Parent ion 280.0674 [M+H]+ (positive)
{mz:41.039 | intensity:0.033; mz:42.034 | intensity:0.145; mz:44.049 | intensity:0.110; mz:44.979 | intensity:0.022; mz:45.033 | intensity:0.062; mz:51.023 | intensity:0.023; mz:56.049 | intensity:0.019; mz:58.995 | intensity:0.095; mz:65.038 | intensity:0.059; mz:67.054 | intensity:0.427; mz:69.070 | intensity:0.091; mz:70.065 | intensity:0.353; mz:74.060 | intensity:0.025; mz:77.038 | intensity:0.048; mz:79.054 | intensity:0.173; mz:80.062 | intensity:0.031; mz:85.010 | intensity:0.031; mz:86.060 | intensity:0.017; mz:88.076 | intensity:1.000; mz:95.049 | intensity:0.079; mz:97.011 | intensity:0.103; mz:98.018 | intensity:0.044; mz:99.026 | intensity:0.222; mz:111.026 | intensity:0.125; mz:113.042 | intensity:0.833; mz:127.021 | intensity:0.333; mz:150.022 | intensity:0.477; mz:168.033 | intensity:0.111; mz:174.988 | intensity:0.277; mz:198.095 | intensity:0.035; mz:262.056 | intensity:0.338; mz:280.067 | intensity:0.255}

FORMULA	C10H17NO4S2
RDBE	3
SMILES	Cc1cc(S(=O)(=O)N(CCO)CCO)sc1C
INSTRUMENT	Orbitrap ID-X, MSn scans merged into one pseudo-MS2
COLLISION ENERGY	stepped or merged NCE 15/20/40/60
